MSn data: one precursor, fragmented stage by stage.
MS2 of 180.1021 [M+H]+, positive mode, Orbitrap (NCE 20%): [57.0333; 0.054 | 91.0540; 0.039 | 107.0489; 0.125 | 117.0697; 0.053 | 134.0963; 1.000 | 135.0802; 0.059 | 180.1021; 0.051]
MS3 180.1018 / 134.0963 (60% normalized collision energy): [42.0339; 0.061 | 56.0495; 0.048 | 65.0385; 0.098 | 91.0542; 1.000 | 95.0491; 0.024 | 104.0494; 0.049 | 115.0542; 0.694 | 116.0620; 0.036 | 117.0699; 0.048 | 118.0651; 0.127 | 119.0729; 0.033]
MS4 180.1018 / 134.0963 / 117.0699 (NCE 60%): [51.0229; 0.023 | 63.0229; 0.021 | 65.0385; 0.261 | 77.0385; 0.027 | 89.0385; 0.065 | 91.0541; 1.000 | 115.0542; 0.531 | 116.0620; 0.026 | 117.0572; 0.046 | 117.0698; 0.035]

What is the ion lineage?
C10H14NO2+, minus CH2O2 gives C9H12N+, minus H3N gives C9H9+
- Proposed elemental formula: C10H13NO2
- Classification: Phenylpropanoids and polyketides > Phenylpropanoic acids
- Connectivity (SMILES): CC(c1ccccc1)C(N)C(=O)O
